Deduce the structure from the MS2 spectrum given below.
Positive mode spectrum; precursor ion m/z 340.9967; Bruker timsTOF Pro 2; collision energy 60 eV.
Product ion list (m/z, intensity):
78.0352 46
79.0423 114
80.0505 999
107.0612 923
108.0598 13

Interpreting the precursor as [M+H]+ gives M = 340.9967 - 1.0073, i.e. 339.9894 Da.
Allowing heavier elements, C13H13BrN2O2S fits at +3.9 ppm (RDBE 8).
Sub-formulas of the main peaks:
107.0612 C6H7N2+, loss of C7H7BrO2S
80.0505 C5H6N+, loss of C8H8BrNO2S
79.0423 C5H5N+, loss of C8H9BrNO2S
78.0352 C5H4N+, loss of C8H10BrNO2S
Spectrum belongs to 4-bromo-2-methyl-N-[(pyridin-4-yl)methyl]benzene-1-sulfonamide (C13H13BrN2O2S); structure given as Cc1cc(Br)ccc1S(=O)(=O)NCc1ccncc1.
